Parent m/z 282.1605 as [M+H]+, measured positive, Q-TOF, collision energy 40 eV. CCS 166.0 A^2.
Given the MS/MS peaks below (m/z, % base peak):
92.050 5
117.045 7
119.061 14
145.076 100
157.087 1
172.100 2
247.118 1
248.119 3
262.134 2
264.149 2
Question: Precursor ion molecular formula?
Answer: C17H20N3O+
Question: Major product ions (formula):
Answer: 145.076 C9H9N2+, 119.061 C7H7N2+, 117.045 C7H5N2+
Question: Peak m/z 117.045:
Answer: C7H5N2+
Question: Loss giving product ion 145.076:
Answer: C8H11NO
Question: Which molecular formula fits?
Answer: C17H19N3O
Question: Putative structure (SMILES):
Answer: c1ccc(C)n2cc(CNc3cc(CO)ccc3C)nc12
